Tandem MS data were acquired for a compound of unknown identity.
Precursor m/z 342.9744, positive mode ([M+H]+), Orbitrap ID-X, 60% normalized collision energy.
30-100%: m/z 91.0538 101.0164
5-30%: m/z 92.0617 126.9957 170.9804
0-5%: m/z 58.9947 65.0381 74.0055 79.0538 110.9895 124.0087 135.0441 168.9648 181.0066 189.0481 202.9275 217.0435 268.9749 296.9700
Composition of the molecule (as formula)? C12H11BrN2O3S. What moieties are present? lactone, amide, thiazole. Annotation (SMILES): O=C(Nc1nccs1)C1C2CC3C(OC(=O)C31)C2Br.
